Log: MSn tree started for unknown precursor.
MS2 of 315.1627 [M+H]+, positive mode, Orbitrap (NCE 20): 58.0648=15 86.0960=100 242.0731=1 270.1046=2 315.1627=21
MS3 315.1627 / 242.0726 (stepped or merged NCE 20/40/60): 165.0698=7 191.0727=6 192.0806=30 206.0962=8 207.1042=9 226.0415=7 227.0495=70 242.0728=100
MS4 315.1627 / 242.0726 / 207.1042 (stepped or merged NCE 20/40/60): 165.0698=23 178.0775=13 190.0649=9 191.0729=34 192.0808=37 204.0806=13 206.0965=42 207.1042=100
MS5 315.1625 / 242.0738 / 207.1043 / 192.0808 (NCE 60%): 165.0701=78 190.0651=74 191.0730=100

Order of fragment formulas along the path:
C19H24ClN2+, minus C4H11N gives C15H13ClN+, minus Cl gives C15H13N+, minus CH3 gives C14H10N+
Q: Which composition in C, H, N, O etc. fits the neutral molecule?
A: C19H23ClN2
Q: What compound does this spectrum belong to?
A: clomipramine
Q: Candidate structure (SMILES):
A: CN(C)CCCN1c2ccccc2CCc2ccc(Cl)cc21
